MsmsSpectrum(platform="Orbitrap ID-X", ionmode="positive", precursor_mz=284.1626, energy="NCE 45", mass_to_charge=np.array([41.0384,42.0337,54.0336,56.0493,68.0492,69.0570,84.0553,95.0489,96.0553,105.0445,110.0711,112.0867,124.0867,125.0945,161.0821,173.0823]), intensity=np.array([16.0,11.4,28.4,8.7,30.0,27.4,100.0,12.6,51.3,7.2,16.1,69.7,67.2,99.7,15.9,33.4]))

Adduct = [M+H]+
Formula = C14H17N7
Smiles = CCn1nnc(C)c1CNc1cnn(-c2ccccc2)n1
